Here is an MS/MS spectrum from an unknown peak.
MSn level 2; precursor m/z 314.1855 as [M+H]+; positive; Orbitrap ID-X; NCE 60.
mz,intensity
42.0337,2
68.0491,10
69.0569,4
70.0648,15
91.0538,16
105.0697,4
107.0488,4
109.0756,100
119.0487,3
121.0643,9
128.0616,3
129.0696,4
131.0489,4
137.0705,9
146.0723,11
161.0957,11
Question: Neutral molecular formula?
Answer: C18H23N3O2
Question: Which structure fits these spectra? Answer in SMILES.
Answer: COc1ccc(C2CCCN2C(=O)Cc2c(C)n[nH]c2C)cc1
